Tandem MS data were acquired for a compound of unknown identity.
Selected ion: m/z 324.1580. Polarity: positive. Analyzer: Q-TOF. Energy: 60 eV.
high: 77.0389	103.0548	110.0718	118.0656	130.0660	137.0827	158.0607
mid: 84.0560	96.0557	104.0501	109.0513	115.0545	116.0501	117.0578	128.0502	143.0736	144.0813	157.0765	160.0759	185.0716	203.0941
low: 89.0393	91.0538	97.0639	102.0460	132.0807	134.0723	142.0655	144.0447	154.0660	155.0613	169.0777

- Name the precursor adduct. [M+H]+
- What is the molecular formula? C16H17N7O
- Which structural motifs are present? amide, benzene ring
- SMILES: Cc1c(C(=O)N2CCn3c(C)nnc3C2)nnn1-c1ccccc1
